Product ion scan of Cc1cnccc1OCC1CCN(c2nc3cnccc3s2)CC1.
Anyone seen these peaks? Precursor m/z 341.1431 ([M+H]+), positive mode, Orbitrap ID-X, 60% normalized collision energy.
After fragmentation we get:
MAJOR (> 30 %): [164.027 [C7H6N3S+]; 232.090 [C12H14N3S+]]
MODERATE (5–30 %): [69.069 [C5H9+]; 79.054 [C6H7+]; 81.069 [C6H9+]; 110.060 [C6H8NO+]; 136.009 [C6H4N2S+]; 137.016 [C6H5N2S+]; 152.027 [C6H6N3S+]; 178.043 [C8H8N3S+]; 190.043 [C9H8N3S+]; 204.059 [C10H10N3S+]]
